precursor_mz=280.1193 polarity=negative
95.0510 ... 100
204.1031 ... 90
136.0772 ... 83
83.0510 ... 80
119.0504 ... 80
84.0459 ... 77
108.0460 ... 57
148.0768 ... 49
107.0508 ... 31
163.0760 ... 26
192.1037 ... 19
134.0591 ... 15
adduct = [M-H]-
neutral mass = 281.1263
formula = C14H19NO5
smiles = CCc1ccc(C(COC)NC(=O)C2CC2C(=O)O)o1
name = 2-{[1-(5-ethylfuran-2-yl)-2-methoxyethyl]carbamoyl}cyclopropane-1-carboxylic acid
instrument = Bruker timsTOF Pro 2
collision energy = 40 eV
ccs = 171.3
